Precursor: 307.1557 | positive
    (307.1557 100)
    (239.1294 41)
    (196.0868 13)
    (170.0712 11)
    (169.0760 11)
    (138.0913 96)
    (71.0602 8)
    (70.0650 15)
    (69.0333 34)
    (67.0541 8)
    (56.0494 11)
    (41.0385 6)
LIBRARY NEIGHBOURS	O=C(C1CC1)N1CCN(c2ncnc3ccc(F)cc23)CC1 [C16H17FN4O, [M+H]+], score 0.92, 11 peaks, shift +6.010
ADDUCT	[M+H]+
FORMULA	C18H18N4O
PRECURSOR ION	C18H19N4O+
SMILES	C1CC1C(=O)N1CCN(c2c(C#N)cnc3ccccc23)CC1
INSTRUMENT	Orbitrap ID-X, MSn scans merged into one pseudo-MS2
COLLISION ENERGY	merged NCE 20/30/40/60
